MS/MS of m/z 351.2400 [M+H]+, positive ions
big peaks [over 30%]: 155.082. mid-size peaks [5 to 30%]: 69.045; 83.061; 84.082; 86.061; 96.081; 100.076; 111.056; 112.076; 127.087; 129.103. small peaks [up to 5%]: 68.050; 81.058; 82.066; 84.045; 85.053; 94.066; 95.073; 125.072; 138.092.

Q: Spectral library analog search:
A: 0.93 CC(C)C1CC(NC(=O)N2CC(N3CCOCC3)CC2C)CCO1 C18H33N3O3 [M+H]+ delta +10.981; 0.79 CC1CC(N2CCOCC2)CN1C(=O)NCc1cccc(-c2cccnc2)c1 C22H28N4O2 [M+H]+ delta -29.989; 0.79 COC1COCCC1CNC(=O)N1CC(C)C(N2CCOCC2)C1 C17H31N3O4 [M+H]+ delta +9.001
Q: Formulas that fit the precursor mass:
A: C18H30N4O3 (+2.7 ppm), C16H27FN8 (-4.4 ppm), C23H30N2O (-8.8 ppm); 19 CHNOPSFCl formulas within 10 ppm
Q: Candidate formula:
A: C18H30N4O3
Q: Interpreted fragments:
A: 155.082 C7H11N2O2+, 112.076 C6H10NO+, 100.076 C5H10NO+
Q: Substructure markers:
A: 100.076 = methylene-morpholinium
Q: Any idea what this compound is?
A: N-[2-(3,5-dimethyl-1,2-oxazol-4-yl)propyl]-2-methyl-4-(morpholin-4-yl)pyrrolidine-1-carboxamide
Q: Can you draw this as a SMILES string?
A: Cc1noc(C)c1C(C)CNC(=O)N1CC(N2CCOCC2)CC1C
Q: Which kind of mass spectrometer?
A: Bruker timsTOF Pro 2
Q: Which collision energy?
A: 60 eV
Q: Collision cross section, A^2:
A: 173.8
